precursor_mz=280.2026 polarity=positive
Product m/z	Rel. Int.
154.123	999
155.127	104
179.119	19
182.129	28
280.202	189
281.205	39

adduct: [M+H]+
neutral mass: 279.1947
formula: C15H25N3O2
precursor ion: C15H26N3O2+
fragments: 154.123 C9H16NO+
smiles: CC(C)(C)c1nnc(CN2CCOC3(CCCC3)C2)o1
instrument: Bruker timsTOF Pro 2
collision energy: 20 eV
ccs: 174.2
